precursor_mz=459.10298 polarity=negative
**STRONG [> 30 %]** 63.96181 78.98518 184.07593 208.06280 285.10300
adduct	[M+HCOO]-
candidate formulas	C21H19FN2O4S (-0.4 ppm), C16H17ClF6N4 (+0.4 ppm), C15H18F4N2O7 (-0.6 ppm), C14H25ClFN4O3PS (-2.4 ppm), C11H20F2N8O3S2 (-4.8 ppm); 120 CHNOPSFCl formulas within 5 ppm
formula	C21H19FN2O4S
fragments	285.10300 C19H13N2O-, 184.07593 C12H10NO-, 63.96181 O2S-
smiles	CS(=O)(=O)N(CC(=O)Nc1ccc(Oc2ccccc2)cc1)c1ccccc1F
name	2-[2-fluoro(methylsulfonyl)anilino]-N-(4-phenoxyphenyl)acetamide
instrument	Orbitrap ID-X
collision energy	NCE 60%
